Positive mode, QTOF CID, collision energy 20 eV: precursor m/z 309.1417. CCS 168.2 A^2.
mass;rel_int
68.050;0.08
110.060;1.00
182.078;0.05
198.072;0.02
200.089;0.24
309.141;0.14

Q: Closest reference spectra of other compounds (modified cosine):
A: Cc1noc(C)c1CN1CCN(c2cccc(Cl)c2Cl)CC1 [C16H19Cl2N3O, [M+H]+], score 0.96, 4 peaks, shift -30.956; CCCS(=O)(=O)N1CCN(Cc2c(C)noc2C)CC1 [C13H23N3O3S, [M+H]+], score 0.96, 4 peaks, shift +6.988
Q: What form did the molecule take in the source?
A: [M+H]+
Q: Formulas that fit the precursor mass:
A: C18H22ClFO (+0.3 ppm), C16H18F2N2O2 (+2.6 ppm), C10H20N4O7 (+4.0 ppm); 32 CHNOPSFCl formulas within 10 ppm
Q: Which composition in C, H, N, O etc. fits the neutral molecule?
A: C16H18F2N2O2
Q: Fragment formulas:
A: 200.089 C10H12F2NO+, 182.078 C10H10F2N+, 110.060 C6H8NO+, 68.050 C4H6N+
Q: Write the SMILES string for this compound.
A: Cc1noc(C)c1CN1CC(O)CC1c1ccc(F)c(F)c1
